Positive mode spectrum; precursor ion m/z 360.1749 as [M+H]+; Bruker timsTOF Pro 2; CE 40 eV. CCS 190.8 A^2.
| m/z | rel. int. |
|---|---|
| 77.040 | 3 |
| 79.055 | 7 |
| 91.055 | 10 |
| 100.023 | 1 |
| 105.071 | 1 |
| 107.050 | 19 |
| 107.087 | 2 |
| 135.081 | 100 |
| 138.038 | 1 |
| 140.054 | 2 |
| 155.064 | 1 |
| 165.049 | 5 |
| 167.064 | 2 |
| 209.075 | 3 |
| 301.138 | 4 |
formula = C19H25N3O2S
smiles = CCOc1cccc(CN2CCC(NC(C)=O)(c3nc(C)cs3)C2)c1
name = N-{1-[(3-ethoxyphenyl)methyl]-3-(4-methyl-1,3-thiazol-2-yl)pyrrolidin-3-yl}acetamide
